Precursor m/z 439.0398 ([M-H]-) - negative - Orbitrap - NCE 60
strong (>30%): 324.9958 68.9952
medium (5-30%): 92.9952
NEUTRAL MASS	440.0475
FORMULA	C16H11ClF6N4O2
SMILES	Cn1c2c(c(=O)n(C)c1=O)C(C(F)(F)F)(C(F)(F)F)N=C(c1ccc(Cl)cc1)N2
